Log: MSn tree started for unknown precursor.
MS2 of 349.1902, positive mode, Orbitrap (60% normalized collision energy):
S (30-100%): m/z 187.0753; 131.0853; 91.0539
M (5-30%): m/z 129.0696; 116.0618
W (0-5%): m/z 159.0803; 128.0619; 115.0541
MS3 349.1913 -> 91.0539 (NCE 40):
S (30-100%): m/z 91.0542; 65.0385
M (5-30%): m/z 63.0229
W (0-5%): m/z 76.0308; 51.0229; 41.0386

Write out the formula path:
C22H25N2O2+ -(C15H18N2O2)-> C7H7+
ADDUCT	[M+H]+
FORMULA	C22H24N2O2
SMILES	Cc1ccc(C)c2c(C)c(C(=O)N3CC(N)C(c4ccccc4)C3)oc12
